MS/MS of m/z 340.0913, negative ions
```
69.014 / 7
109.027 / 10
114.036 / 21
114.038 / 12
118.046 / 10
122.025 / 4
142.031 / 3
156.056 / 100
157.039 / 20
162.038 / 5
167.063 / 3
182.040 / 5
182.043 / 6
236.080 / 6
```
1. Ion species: [M-H]-
2. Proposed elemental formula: C15H14F3N3O3
3. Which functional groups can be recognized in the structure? carboxylic acid, amide, pyridine, pyrrolidine, imidazole, trifluoromethyl
4. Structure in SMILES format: O=C(O)C1CN(C(=O)Cc2cn3ccccc3n2)CC1C(F)(F)F
5. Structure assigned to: (3S,4S)-1-(2-{imidazo[1,2-a]pyridin-2-yl}acetyl)-4-(trifluoromethyl)pyrrolidine-3-carboxylic acid
6. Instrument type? Bruker timsTOF Pro 2
7. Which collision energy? 60 eV
8. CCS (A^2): 170.2
